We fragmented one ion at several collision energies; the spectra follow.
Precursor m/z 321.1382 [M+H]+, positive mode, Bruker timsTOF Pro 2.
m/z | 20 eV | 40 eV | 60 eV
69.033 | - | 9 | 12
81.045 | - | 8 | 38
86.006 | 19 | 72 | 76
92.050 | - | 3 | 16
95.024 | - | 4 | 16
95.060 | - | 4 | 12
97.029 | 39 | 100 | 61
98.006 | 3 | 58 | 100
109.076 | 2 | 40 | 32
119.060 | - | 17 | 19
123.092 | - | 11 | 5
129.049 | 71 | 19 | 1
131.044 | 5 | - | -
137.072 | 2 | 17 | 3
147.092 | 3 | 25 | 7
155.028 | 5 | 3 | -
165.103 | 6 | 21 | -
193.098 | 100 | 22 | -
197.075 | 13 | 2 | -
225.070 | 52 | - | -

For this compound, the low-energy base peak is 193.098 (C10H13N2O2+) and the high-energy base peak is 98.006 (C4H4NS+).
FRAGMENTS: 225.070 C10H13N2O2S+, 197.075 C9H13N2OS+, 193.098 C10H13N2O2+, 165.103 C9H13N2O+, 147.092 C9H11N2+, 137.072 C7H9N2O+, 129.049 C5H9N2S+, 123.092 C7H11N2+
FORMULA: C15H20N4O2S
SMILES: CCn1cc(C2OCCC2C(=O)N(C)Cc2nccs2)cn1
